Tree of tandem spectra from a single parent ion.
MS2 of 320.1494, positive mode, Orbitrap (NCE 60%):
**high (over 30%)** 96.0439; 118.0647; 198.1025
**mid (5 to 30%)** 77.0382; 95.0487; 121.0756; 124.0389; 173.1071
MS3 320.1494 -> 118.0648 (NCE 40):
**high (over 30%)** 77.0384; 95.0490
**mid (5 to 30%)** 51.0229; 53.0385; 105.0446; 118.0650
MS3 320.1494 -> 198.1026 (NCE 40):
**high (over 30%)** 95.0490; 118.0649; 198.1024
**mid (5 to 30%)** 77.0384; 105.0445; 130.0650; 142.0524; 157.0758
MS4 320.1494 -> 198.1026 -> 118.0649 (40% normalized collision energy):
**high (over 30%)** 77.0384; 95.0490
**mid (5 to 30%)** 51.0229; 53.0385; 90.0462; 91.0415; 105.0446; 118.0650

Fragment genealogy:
C18H18N5O+ -(C6H6N2O)-> C12H12N3+
Q: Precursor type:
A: [M+H]+
Q: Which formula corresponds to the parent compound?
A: C18H17N5O
Q: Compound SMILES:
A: Cc1nn(-c2ccccc2)c(C)c1C=NNC(=O)c1ccccn1
